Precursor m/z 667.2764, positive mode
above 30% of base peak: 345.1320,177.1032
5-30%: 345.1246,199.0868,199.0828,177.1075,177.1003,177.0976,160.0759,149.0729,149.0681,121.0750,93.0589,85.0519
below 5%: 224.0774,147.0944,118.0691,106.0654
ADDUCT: [2M+Na]+
FORMULA: C18H18N4O2
FRAGMENTS: 345.1320 C18H18N4NaO2+, 199.0868 C12H11N2O+, 177.1032 C10H13N2O+
SMILES: c1ccc(-c2nc(C3CN(Cc4ccccn4)CCO3)no2)cc1
NAME: 2-(5-phenyl-1,2,4-oxadiazol-3-yl)-4-[(pyridin-2-yl)methyl]morpholine
INSTRUMENT: Bruker timsTOF Pro 2
COLLISION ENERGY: 60 eV
CCS: 243.3
